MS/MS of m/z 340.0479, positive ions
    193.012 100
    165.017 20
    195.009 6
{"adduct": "[M+H]+", "neutral_mass": "339.0399", "formula": "C15H14FNO3S2", "fragments": "193.012 C10H6FOS+, 165.017 C9H6FS+", "rdbe": "9", "groups": "carboxylic acid; amide; thioether; benzene ring; thiophene; aryl fluoride", "smiles": "Cc1c(C(=O)NC2(C(=O)O)CCSC2)sc2cccc(F)c12", "instrument": "Bruker timsTOF Pro 2", "collision_energy": "40 eV", "ccs": "171.8"}
